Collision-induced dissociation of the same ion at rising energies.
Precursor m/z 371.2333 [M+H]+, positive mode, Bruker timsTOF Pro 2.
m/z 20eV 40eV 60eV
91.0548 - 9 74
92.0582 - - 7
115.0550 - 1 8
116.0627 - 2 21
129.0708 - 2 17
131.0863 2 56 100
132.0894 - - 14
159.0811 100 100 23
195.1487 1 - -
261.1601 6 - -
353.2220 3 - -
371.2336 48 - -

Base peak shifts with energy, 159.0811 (C11H11O+) first, then 131.0863 (C10H11+) at the top of the ramp.
Fragments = 159.0811 C11H11O+, 131.0863 C10H11+, 129.0708 C10H9+, 116.0627 C9H8+, 91.0548 C7H7+
Formula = C22H30N2O3
Smiles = O=C(CCC1CCC1)NC1CN(C(=O)c2cccc3c2CCCC3)CC1O
